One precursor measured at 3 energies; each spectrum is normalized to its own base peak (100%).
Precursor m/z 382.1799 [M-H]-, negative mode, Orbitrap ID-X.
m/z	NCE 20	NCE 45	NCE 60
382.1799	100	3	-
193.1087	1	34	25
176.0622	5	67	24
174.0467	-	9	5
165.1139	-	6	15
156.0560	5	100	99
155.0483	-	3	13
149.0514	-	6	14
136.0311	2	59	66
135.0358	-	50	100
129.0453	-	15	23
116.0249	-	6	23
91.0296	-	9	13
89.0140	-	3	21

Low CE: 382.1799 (C19H21FN7O-) most intense. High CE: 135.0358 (C7H4FN2-) most intense.
1. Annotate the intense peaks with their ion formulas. 193.1087 C9H13N4O-; 176.0622 C9H7FN3-; 165.1139 C8H13N4-; 156.0560 C9H6N3-; 149.0514 C8H6FN2-; 136.0311 C6H3FN3-; 135.0358 C7H4FN2-; 129.0453 C8H5N2-
2. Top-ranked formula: C19H22FN7O
3. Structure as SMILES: Cc1nc(C(=O)N(C)C)nc(N2CCC(Nc3ncc(C#N)cc3F)C2)c1C
